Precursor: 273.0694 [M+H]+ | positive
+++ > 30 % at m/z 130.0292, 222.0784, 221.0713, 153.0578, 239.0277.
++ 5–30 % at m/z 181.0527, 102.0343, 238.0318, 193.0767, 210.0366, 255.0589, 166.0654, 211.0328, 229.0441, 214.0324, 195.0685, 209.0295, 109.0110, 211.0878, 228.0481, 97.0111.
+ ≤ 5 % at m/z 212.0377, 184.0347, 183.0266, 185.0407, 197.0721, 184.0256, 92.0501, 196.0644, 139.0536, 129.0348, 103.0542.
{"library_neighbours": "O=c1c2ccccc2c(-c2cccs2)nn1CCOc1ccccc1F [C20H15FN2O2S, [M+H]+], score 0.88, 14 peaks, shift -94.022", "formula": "C14H12N2O2S", "smiles": "O=c1c2ccccc2c(-c2cccs2)nn1CCO", "instrument": "Bruker timsTOF Pro 2", "collision_energy": "40 eV", "ccs": "158.3"}
